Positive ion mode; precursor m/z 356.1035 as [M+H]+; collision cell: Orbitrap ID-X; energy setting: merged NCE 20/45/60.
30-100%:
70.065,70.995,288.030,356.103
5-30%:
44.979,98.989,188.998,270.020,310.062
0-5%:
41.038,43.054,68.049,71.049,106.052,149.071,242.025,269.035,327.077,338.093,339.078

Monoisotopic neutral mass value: 355.0966
Formula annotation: C16H16F3N3OS
Main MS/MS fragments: 310.062 C14H11F3N3S+; 270.020 C12H7F3NOS+; 70.065 C4H8N+
Structure, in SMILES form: Cc1sc(-c2ccc(C(F)(F)F)cc2)nc1C(=O)N1CCC(N)C1
